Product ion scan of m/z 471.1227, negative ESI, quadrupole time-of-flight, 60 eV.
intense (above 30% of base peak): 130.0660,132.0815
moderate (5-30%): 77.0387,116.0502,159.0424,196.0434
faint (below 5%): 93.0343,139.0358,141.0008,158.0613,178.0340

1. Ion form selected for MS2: [M+HCOO]-
2. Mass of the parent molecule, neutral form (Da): 426.1225
3. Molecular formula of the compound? C20H21F3N2O3S
4. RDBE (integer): 10
5. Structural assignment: FC(F)(F)c1ccccc1CC(C)NC(=O)N1CCS(=O)(=O)c2ccccc2C1
